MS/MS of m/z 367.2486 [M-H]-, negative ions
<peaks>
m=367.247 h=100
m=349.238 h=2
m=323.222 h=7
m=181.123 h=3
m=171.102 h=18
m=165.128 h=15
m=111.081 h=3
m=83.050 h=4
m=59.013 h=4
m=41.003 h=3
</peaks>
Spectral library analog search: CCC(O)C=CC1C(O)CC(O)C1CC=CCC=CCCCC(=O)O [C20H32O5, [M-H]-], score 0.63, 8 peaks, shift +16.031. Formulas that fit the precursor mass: C15H29FN10 (-0.5 ppm), C21H36O5 (-1.1 ppm), C22H37FOS (+2.6 ppm), C14H33FN6O4 (+3.1 ppm), C18H37FO6 (-4.2 ppm); 13 CHNOPSFCl formulas within 5 ppm. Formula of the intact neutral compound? C21H36O5. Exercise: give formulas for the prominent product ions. 323.222 C19H31O4-; 171.102 C9H15O3-; 165.128 C11H17O-. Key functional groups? carboxylic acid, alcohol. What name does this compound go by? Carboprost. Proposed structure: CCCCCC(C)(O)C=CC1C(O)CC(O)C1CC=CCCCC(=O)O. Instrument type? Orbitrap ID-X, MSn scans merged into one pseudo-MS2. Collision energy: stepped or merged NCE 15/20/40/45/60.
